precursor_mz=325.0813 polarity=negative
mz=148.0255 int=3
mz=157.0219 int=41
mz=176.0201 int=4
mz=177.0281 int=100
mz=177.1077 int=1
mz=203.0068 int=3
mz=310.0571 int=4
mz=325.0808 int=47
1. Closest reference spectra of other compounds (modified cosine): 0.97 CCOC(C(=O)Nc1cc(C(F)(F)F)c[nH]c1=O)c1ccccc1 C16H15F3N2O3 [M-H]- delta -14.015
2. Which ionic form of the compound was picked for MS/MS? [M-H]-
3. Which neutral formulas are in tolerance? C11H23N2O3PS2 (-0.6 ppm), C15H13F3N2O3 (+2.3 ppm), C10H19F4O5P (-6.3 ppm); 80 CHNOPSFCl formulas within 10 ppm
4. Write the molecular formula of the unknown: C15H13F3N2O3
5. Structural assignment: COC(C(=O)Nc1cc(C(F)(F)F)c[nH]c1=O)c1ccccc1
6. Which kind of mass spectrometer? Bruker timsTOF Pro 2
7. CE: stepped 20/40/60 eV
8. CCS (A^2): 174.3
